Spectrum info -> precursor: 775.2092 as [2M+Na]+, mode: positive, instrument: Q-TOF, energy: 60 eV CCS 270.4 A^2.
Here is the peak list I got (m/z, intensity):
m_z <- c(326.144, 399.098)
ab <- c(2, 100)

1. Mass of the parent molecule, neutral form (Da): 376.1093
2. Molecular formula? C18H20N2O5S
